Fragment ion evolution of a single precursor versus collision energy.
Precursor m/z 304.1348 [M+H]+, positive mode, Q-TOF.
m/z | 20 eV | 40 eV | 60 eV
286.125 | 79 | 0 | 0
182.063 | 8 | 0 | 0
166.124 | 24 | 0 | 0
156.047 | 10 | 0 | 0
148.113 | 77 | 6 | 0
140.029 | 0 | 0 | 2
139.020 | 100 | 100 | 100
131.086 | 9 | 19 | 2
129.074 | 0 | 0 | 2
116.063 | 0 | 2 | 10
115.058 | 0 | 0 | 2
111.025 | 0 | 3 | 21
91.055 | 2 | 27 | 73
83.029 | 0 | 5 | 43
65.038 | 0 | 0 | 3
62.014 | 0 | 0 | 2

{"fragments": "286.125 C17H17FNO2+; 156.047 C7H7FNO2+; 139.020 C7H4FO2+; 111.025 C6H4FO+; 83.029 C5H4F+", "formula": "C17H18FNO3", "smiles": "CC(NC(=O)c1ccc(O)cc1F)C(O)Cc1ccccc1"}
